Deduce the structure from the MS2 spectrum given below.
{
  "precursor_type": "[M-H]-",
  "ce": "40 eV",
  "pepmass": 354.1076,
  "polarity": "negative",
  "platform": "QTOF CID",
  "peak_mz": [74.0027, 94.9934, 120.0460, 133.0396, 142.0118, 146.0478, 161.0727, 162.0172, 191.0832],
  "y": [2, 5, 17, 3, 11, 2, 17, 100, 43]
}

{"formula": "C16H16F3N3O3", "smiles": "n1cc(C(=O)NC(C)(C)COc2ccc(C(F)(F)F)cn2)ccc1O"}
